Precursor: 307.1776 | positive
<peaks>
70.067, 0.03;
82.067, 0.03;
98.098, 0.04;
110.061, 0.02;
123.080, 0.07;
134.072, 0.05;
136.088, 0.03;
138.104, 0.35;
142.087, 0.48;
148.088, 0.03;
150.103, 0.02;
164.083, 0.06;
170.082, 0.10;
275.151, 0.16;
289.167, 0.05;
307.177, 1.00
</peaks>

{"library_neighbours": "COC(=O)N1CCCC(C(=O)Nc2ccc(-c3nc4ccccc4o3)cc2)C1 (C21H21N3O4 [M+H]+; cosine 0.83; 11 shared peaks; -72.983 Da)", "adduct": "[M+H]+", "candidate_formulas": "C15H22N4O3 (+3.7 ppm), C13H19FN8 (-4.4 ppm), C10H22F4N4O2 (+8.0 ppm); 17 CHNOPSFCl formulas within 10 ppm", "formula": "C15H22N4O3", "groups": "amide; methoxy; carbamate; pyridine; piperidine", "smiles": "C1CCN(C(=O)OC)CC1C(=O)Nc1cccnc1N(C)C", "instrument": "Bruker timsTOF Pro 2", "collision_energy": "stepped 20/40/60 eV"}
